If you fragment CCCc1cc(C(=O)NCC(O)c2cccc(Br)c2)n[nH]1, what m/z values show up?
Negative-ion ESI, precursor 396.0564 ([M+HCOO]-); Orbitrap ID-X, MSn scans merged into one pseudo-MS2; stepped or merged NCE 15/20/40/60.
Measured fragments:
High (above 30% of base peak): m/z 78.919 [Br-],152.083 [C7H10N3O-],350.050 [C15H17BrN3O2-]
Mid (5-30%): m/z 41.998 [CNO-],84.009 [C3H2NO2-],109.077 [C6H9N2-],194.093 [C9H12N3O2-]
Low (below 5%): m/z 40.019 [C2H2N-],81.046 [C4H5N2-],166.098 [C8H12N3O-],196.961 [C8H6BrO-],239.967 [C9H7BrNO2-],332.040 [C15H15BrN3O-]
